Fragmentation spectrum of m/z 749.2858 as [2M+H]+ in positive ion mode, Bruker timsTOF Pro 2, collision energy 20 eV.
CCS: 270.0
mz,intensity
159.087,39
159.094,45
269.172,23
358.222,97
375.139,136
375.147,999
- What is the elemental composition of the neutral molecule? C21H18N4O3
- What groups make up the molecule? carboxylic acid, amide, benzene ring, indole, pyrazole
- Annotation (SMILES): O=C(NC(Cc1c[nH]c2ccccc12)C(=O)O)c1ccc(-n2cccn2)cc1
